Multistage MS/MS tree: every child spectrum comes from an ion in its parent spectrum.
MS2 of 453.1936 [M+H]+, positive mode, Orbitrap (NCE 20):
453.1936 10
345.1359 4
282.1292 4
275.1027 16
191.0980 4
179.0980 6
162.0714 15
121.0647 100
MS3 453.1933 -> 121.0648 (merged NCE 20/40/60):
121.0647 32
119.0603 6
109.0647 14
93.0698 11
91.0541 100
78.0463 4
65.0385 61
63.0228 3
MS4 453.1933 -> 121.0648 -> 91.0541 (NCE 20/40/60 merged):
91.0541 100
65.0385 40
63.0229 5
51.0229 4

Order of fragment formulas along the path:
C24H26FN4O4+ -(C16H17FN4O3)-> C8H9O+ -(CH2O)-> C7H7+
{"formula": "C24H25FN4O4", "smiles": "COc1ccccc1CN1C(=O)NC(CCC(=O)NCCc2c[nH]c3ccc(F)cc23)C1=O"}
